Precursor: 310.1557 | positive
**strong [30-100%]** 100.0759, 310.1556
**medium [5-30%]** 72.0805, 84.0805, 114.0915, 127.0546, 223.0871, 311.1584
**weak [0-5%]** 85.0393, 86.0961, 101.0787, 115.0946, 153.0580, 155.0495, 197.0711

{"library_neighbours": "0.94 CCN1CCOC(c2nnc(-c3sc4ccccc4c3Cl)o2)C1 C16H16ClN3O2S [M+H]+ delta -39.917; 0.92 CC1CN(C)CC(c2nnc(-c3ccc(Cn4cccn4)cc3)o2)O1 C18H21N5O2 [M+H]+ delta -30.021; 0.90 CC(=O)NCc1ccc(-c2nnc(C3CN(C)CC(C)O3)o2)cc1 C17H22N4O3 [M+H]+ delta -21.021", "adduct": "[M+H]+", "formula": "C18H19N3O2", "precursor_ion": "C18H20N3O2+", "smiles": "CCN1CCOC(c2nnc(-c3ccc4ccccc4c3)o2)C1", "instrument": "Bruker timsTOF Pro 2", "collision_energy": "stepped 20/40/60 eV", "ccs": "185.0"}
